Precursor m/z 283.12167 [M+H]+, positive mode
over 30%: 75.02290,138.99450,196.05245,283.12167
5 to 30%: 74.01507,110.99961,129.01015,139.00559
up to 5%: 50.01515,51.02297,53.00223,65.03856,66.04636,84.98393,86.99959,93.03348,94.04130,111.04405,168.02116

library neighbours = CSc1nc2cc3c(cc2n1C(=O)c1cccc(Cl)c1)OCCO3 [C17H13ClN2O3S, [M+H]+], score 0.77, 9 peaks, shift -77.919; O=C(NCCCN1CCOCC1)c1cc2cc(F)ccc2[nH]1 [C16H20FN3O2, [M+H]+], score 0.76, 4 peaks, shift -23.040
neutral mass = 282.1135
candidate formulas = C9H16F2N4O4 (+1.5 ppm), C11H22O6S (+2.4 ppm), C12H24ClO3P (-2.7 ppm), C14H19ClN2O2 (+3.1 ppm), C12H15F5N2 (-4.1 ppm); 13 CHNOPSFCl formulas within 5 ppm
formula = C14H19ClN2O2
fragments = 196.05245 C10H11ClNO+, 138.99450 C7H4ClO+, 75.02290 C6H3+
neutral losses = C4H9NO (morpholine) to 196.05245
class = Benzoic acids and derivatives
smiles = O=C(NCCCN1CCOCC1)c1ccc(Cl)cc1
name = Eprobemide
instrument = Orbitrap ID-X, MSn scans merged into one pseudo-MS2
collision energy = NCE 20/30/40/60 merged
